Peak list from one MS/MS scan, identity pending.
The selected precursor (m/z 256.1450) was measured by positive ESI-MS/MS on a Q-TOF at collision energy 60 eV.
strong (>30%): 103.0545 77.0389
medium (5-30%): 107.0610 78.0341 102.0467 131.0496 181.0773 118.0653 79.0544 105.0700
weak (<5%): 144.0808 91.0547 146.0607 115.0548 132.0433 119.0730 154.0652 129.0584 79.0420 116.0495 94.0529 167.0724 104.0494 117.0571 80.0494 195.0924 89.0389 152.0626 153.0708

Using [M+H]+, the arithmetic 256.1450 - 1.0073 gives 255.1377 Da for M.
Mass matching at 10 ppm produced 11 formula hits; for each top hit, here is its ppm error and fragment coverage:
C15H17N3O +2.2 ppm, 99%
C12H18FN3O2 -2.3 ppm, 90%
C8H14FN9 +8.2 ppm, 95%
Alternative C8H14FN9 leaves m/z 146.0607 unexplained; C15H17N3O annotates it as C9H8NO+.
C15H17N3O (+2.2 ppm, RDBE 9) gives the best fit to the product ions.
Fragment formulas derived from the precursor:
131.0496 C9H7O+, loss of C6H11N3
118.0653 C8H8N+, loss of C7H10N2O
107.0610 C6H7N2+, loss of C9H11NO
105.0700 C8H9+, loss of C7H9N3O
103.0545 C8H7+, loss of C7H11N3O
102.0467 C8H6+, loss of C7H12N3O
79.0544 C6H7+, loss of C9H11N3O
78.0341 C5H4N+, loss of C10H14N2O
77.0389 C6H5+, loss of C9H13N3O; phenyl
Substructure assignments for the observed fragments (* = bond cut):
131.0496 *CCc1cccc(C(*)=O)c1
118.0653 *NCCc1cccc(*)c1
107.0610 *CNc1ccccn1
105.0700 *CCc1cccc(*)c1
Compound: CNC(=O)c1cccc(CCNc2ccccn2)c1; Formula: C15H17N3O
